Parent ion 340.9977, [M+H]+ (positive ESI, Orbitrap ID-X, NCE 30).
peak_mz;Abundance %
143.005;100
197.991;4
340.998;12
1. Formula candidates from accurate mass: C14H10ClFN2OS2 (-0.8 ppm), C11H8ClF3N2O3S (+2.3 ppm), C7H7ClF2N8S2 (+3.7 ppm), C9H4F4N4O4S (+4.4 ppm); 63 CHNOPSFCl formulas within 5 ppm
2. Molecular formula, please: C14H10ClFN2OS2
3. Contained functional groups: thioether; benzene ring; thiophene; pyrimidine; aryl fluoride; aryl chloride
4. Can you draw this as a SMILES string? Cn1c(SCc2c(F)cccc2Cl)nc2ccsc2c1=O
